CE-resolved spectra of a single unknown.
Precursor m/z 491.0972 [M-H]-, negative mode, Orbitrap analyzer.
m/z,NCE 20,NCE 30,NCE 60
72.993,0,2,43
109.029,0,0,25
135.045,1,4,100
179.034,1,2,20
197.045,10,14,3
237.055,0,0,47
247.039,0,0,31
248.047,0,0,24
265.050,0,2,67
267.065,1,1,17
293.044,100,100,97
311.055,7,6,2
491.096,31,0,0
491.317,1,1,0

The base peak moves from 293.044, C17H9O5-, at the lowest energy to 135.045, C8H7O2-, at the highest.
Fragment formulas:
293.044 C17H9O5-; 267.065 C16H11O4-; 265.050 C16H9O4-; 248.047 C16H8O3-; 247.039 C16H7O3-; 237.055 C15H9O3-; 197.045 C9H9O5-; 179.034 C9H7O4-
Chemical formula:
C26H20O10
Known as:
Salvianolic acid C
2D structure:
c1(O)ccc(CC(OC(=O)C=Cc2ccc(O)c3oc(-c4ccc(O)c(O)c4)cc23)C(=O)O)cc1O
